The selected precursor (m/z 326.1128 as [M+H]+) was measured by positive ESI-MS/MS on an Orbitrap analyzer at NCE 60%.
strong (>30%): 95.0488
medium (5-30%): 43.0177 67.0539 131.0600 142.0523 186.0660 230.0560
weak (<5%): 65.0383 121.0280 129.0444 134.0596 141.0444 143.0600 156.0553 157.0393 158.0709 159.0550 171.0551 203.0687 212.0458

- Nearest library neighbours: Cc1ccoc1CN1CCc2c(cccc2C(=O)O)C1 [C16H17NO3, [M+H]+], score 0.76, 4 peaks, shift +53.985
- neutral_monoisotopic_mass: 325.1063
- Formulas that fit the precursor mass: C17H15N3O4 (-2.3 ppm), C11H24N3O2PS2 (+2.4 ppm), C10H12FN9O3 (+2.5 ppm), C9H17ClFN7O3 (-3.1 ppm), C7H16ClF4N7O (+4.4 ppm); 28 CHNOPSFCl formulas within 5 ppm
- What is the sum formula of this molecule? C17H15N3O4
- Can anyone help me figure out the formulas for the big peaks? 230.0560 C11H8N3O3+; 142.0523 C9H6N2+; 95.0488 C6H7O+
- Functional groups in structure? carboxylic acid, amide, benzene ring, furan, pyrazole
- Top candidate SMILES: Cc1ccc(CC(=O)Nc2cccc(-n3ccc(C(=O)O)n3)c2)o1
